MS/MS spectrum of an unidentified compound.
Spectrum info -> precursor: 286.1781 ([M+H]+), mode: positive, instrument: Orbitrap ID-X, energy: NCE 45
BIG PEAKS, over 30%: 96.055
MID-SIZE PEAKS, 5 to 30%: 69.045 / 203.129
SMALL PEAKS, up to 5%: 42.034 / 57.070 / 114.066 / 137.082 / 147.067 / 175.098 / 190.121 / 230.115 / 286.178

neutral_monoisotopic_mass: 285.1702
Which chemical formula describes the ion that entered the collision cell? C14H20N7+
Which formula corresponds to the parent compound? C14H19N7
Connectivity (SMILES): Cn1ncc(CNc2nccn3nc(C(C)(C)C)cc23)n1
